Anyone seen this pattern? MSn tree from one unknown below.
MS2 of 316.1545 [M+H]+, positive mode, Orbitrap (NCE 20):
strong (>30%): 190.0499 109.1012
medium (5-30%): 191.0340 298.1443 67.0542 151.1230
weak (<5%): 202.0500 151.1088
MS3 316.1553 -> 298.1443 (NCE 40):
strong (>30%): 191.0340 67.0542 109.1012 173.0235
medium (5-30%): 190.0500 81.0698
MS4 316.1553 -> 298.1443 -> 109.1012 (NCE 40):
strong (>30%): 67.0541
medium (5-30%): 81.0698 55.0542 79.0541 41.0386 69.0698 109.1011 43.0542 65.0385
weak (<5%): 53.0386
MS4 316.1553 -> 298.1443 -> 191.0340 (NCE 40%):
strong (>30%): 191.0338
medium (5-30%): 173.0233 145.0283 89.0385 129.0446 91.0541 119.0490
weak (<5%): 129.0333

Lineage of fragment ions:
C18H22NO4+ -(H2O)-> C18H20NO3+ -(C10H7NO3)-> C8H13+
{"formula": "C18H21NO4", "smiles": "O=C(NCC1(O)CCCCCC1)c1cc2ccccc2oc1=O"}
